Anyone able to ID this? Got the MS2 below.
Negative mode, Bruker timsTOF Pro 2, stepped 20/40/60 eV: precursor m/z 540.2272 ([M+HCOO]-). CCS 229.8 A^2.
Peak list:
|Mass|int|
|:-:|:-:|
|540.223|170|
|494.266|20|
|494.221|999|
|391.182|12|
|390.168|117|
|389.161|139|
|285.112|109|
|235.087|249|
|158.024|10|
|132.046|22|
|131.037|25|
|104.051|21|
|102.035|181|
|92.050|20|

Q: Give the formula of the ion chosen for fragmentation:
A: C30H30N5O5-
Q: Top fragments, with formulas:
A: 494.221 C29H28N5O3-; 235.087 C15H11N2O-; 102.035 C7H4N-
Q: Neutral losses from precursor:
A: CH2O2 (formic acid from the adduct) to 494.221
Q: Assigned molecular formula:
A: C29H29N5O3
Q: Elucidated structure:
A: O=C(NCCc1ccccn1)C1CCN(C(=O)c2nn(Cc3ccccc3)c(=O)c3ccccc23)CC1
